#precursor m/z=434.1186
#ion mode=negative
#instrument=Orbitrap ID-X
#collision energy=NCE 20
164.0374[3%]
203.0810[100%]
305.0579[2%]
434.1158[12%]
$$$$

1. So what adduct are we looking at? [M-H]-
2. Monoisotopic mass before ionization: 435.1253
3. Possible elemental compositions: C12H26N3O12P (+1.1 ppm), C23H21N3O4S (+1.4 ppm), C15H22F5N3O4S (+1.7 ppm), C9H23F5N7O3PS (+4.1 ppm), C19H21N3O9 (-4.4 ppm); 113 CHNOPSFCl formulas within 5 ppm
4. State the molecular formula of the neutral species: C23H21N3O4S
5. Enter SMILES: COc1cccc(-c2nc(CC(=O)NC(Cc3c[nH]c4ccccc34)C(=O)O)cs2)c1
